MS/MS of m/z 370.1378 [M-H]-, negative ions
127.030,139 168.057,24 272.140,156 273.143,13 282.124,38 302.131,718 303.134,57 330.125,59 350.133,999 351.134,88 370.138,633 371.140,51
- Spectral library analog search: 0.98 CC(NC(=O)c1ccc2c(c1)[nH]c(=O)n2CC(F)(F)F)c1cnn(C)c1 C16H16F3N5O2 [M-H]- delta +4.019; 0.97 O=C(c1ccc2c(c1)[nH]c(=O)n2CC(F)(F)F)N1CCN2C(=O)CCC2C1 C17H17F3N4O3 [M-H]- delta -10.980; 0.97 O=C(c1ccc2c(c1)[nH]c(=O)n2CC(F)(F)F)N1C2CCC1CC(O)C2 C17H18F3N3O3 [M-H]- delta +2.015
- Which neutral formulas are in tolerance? C17H20F3N3O3 (-1.6 ppm), C19H24ClF2NO2 (-3.5 ppm), C14H29NO6S2 (+3.9 ppm), C15H19F6N3O (+5.0 ppm); 82 CHNOPSFCl formulas within 10 ppm
- Formula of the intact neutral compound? C17H20F3N3O3
- Determine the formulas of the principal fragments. 350.133 C17H18F2N3O3-, 302.131 C16H17FN3O2-, 272.140 C15H18N3O2-
- RDB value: 8
- Connectivity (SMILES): CC1(COC)CCN(C(=O)c2ccc3c(c2)[nH]c(=O)n3CC(F)(F)F)C1
- Which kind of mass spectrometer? Bruker timsTOF Pro 2
- Which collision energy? 20/40/60 eV combined
- CCS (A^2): 195.8
